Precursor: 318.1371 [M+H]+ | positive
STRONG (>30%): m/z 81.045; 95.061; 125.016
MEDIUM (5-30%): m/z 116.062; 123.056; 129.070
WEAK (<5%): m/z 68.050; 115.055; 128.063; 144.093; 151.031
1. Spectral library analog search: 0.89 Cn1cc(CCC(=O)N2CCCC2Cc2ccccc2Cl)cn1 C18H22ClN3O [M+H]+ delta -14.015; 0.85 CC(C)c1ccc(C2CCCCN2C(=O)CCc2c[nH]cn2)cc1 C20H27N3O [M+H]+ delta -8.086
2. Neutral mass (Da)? 317.1295
3. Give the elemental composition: C17H20ClN3O
4. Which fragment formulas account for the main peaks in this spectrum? 125.016 C7H6Cl+, 95.061 C5H7N2+, 81.045 C4H5N2+
5. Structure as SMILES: O=C(CCc1c[nH]cn1)N1CCCC1Cc1ccccc1Cl
6. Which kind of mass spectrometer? Bruker timsTOF Pro 2
7. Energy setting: 60 eV
8. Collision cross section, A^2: 172.8
